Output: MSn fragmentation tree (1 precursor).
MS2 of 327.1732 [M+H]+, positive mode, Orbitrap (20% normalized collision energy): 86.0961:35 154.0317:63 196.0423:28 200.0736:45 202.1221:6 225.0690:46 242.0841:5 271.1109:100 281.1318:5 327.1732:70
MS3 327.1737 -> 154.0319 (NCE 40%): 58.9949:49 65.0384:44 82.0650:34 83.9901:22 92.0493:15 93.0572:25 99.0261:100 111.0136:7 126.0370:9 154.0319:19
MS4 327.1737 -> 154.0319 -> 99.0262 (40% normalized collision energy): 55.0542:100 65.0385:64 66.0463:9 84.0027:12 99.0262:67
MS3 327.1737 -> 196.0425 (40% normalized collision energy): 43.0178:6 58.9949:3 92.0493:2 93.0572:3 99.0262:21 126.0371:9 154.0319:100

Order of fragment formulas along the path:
C16H27N2O3S+ -(C9H19NO2)-> C7H8NOS+ -(C2HNO)-> C5H7S+
C16H27N2O3S+ -(C7H17NO)-> C9H10NO2S+
Q: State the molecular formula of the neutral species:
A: C16H26N2O3S
Q: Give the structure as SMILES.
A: CCOC(=O)c1cc(CC)sc1NC(=O)CCNC(C)(C)C
